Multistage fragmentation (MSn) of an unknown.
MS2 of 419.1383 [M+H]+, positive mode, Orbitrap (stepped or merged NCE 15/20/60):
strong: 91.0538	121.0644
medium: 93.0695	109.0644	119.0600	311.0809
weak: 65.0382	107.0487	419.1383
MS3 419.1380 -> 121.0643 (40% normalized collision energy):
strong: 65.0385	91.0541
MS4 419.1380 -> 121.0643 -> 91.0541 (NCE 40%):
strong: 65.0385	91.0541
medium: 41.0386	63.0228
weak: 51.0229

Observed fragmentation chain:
C19H23N4O5S+ -(C11H14N4O4S)-> C8H9O+ -(CH2O)-> C7H7+
{"formula": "C19H22N4O5S", "name": "5-(4-{[(2-METHOXYPHENYL)METHYL]SULFAMOYL}-5-METHYLFURAN-2-YL)-N,N-DIMETHYL-1H-PYRAZOLE-4-CARBOXAMIDE", "smiles": "COc1ccccc1CNS(=O)(=O)c1cc(-c2[nH]ncc2C(=O)N(C)C)oc1C"}
